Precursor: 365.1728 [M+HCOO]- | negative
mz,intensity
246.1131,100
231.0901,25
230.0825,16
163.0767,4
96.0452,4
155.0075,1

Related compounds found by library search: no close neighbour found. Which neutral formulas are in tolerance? C17H24N2O4 (+3.1 ppm), C12H25ClN6O2 (+5.8 ppm), C10H21FN8O3 (+7.9 ppm), C8H23F3N8S (+8.6 ppm), C22H24O2 (-9.5 ppm); 28 CHNOPSFCl formulas within 10 ppm. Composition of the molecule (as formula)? C17H24N2O4. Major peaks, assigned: 246.1131 C14H16NO3-, 230.0825 C13H12NO3-, 163.0767 C10H11O2-, 96.0452 C5H6NO-. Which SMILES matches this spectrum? CNC(=O)CC1(O)CCCN(C(=O)c2ccc(C)c(OC)c2)C1. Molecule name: 2-[3-hydroxy-1-(3-methoxy-4-methylbenzoyl)piperidin-3-yl]-N-methylacetamide. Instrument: Bruker timsTOF Pro 2. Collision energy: 40 eV. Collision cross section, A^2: 183.5.
